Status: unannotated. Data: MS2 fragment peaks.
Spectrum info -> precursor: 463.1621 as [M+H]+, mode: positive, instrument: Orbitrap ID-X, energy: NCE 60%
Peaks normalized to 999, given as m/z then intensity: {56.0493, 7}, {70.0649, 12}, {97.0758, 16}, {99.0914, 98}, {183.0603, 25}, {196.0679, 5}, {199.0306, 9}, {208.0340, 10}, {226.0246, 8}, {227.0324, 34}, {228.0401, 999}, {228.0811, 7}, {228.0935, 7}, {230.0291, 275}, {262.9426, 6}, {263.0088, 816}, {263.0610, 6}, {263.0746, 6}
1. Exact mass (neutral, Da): 462.1544
2. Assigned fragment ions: 263.0088 C14H9ClFS+, 230.0291 C14H8ClF+, 228.0401 C14H9FS+, 227.0324 C14H8FS+, 99.0914 C5H11N2+
3. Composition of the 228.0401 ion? C14H9FS+
4. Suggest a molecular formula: C24H28ClFN2O2S
5. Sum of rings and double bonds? 11
6. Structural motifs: tertiary amine, benzene ring, piperazine, aryl fluoride, aryl chloride
7. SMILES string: Fc1ccc2c(c1)Sc1ccc(Cl)cc1CC2N1CCN(CCC2OCCCO2)CC1
8. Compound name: 1-(2-Chloro-7-fluoro-10,11-dihydrodibenzo(b,f)thiepin-10-yl)-4-(2-(1,3-dioxan-2-yl)ethyl)piperazine
